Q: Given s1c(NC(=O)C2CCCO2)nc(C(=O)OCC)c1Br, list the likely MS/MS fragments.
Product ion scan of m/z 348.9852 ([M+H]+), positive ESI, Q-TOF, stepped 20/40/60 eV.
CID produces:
strong (>30%): 302.9444 [C9H8BrN2O3S+]
medium (5-30%): 348.9858 [C11H14BrN2O4S+] 320.9550 [C9H10BrN2O4S+] 250.9494 [C6H8BrN2O2S+] 204.9073 [C4H2BrN2OS+] 71.0501 [C4H7O+]
weak (<5%): 176.9122 [C3H2BrN2S+]
Collision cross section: 236.2
